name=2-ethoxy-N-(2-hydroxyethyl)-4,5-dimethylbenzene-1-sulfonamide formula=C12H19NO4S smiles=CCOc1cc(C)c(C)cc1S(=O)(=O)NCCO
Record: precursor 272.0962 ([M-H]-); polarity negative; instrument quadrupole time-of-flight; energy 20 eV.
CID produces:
185.0288/7% C8H9O3S-
200.0380/9% C8H10NO3S-
226.0549/6% C10H12NO3S-
228.0687/7% C10H14NO3S-
244.0651/100% C10H14NO4S-
272.0964/45% C12H18NO4S-
Ion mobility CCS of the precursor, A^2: 164.2
